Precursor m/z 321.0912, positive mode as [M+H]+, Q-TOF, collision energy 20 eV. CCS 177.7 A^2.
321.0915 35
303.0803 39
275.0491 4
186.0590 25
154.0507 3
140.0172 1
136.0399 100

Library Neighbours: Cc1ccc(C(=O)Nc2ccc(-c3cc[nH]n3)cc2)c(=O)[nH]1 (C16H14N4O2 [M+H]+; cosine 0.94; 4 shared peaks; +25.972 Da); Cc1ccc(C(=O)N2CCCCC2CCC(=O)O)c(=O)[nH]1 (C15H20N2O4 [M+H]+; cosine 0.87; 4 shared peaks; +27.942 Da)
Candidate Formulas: C15H16N2O4S (+2.6 ppm), C11H15F2N4O3P (-3.3 ppm), C10H20ClF2N2O3P (-9.0 ppm); 79 CHNOPSFCl formulas within 10 ppm
Formula: C15H16N2O4S
Fragments: 303.0803 C15H15N2O3S+; 275.0491 C13H11N2O3S+; 186.0590 C8H12NO2S+; 136.0399 C7H6NO2+
Smiles: c1(C(=O)OCC)sc(NC(=O)c2c[nH]c(C)cc2=O)cc1C
Name: ethyl 3-methyl-5-(6-methyl-4-oxo-1,4-dihydropyridine-3-amido)thiophene-2-carboxylate
